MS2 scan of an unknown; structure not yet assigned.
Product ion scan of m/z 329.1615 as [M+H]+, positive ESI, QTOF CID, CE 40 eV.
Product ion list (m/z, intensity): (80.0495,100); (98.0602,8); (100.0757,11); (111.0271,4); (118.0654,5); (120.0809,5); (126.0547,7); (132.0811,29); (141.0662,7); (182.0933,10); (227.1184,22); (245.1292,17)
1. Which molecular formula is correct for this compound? C17H20N4O3
2. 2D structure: Cc1noc(C2CC(O)CN2CC(=O)N2CCc3ccccc32)n1
